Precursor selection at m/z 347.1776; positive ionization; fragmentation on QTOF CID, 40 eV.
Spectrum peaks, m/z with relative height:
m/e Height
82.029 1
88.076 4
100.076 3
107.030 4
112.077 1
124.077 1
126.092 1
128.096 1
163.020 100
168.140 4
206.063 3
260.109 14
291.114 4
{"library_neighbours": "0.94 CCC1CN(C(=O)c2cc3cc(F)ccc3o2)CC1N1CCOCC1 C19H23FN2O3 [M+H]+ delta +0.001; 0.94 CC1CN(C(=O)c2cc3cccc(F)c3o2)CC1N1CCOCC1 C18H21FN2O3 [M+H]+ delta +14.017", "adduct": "[M+H]+", "candidate_formulas": "C12H23FN8OS (+1.1 ppm), C19H23FN2O3 (+3.0 ppm), C15H29ClF2O4 (-5.5 ppm), C16H25ClF2N4 (-9.4 ppm); 56 CHNOPSFCl formulas within 10 ppm", "formula": "C19H23FN2O3", "precursor_ion": "C19H24FN2O3+", "fragments": "291.114 C15H16FN2O3+; 260.109 C15H15FNO2+; 168.140 C10H18NO+; 163.020 C9H4FO2+; 107.030 C7H4F+; 88.076 C4H10NO+", "smiles": "CCC1CN(C(=O)c2cc3cccc(F)c3o2)CC1N1CCOCC1"}
